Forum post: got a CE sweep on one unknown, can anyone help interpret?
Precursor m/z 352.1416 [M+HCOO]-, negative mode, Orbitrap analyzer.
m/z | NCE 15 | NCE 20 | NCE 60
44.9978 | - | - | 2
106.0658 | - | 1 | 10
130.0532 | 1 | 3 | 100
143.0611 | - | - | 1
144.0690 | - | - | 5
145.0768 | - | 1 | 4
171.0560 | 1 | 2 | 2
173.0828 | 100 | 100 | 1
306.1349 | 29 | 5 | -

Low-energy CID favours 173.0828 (C9H9N4-), whereas high-energy CID favours 130.0532 (C8H6N2-).
{"fragments": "306.1349 C17H16N5O-, 173.0828 C9H9N4-, 130.0532 C8H6N2-", "formula": "C17H17N5O", "name": "DDX3-IN-1", "smiles": "Cc1cn(-c2ccc(NC(=O)Nc3ccccc3C)cc2)nn1"}
